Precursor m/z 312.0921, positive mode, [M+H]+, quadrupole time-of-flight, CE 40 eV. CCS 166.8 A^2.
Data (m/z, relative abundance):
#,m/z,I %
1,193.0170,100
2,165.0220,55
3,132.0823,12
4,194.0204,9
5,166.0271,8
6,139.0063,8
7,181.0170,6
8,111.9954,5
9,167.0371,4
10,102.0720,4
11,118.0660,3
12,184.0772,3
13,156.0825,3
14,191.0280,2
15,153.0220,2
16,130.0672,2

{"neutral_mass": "311.0837", "precursor_ion": "C14H16ClFN3O2+", "fragments": "167.0371 C8H8ClN2+; 165.0220 C8H6ClN2+; 132.0823 C6H11FNO+", "formula": "C14H15ClFN3O2", "rdbe": "8", "groups": "alcohol, tertiary amine, pyridine, pyrrolidine, pyrimidine, aryl chloride", "smiles": "O=c1cc(CN2CC(F)CC2CO)nc2ccc(Cl)cn12"}
